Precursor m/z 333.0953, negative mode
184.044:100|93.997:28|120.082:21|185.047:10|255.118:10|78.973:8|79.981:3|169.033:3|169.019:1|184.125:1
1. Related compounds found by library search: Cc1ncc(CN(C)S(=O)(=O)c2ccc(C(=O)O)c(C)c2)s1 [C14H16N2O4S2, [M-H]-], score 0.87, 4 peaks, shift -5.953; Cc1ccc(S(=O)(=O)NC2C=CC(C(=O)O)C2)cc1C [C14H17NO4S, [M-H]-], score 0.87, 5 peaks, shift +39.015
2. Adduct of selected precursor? [M-H]-
3. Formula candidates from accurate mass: C9H10F4N10 (-0.1 ppm), C13H22N2O4S2 (+1.4 ppm), C12H19ClN4O5 (-5.5 ppm), C12H17F2N4O3P (+5.8 ppm), C13H15ClN8O (-9.5 ppm); 85 CHNOPSFCl formulas within 10 ppm
4. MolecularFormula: C13H22N2O4S2
5. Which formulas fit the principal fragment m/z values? 255.118 C12H19N2O2S-; 184.044 C8H10NO2S-; 93.997 CH4NO2S-; 78.973 HNO2S-
6. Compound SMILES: c1cc(CC)ccc1S(=O)(=O)NCC(C)(C)NS(C)(=O)=O
7. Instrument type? Bruker timsTOF Pro 2
8. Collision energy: 40 eV
9. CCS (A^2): 178.9
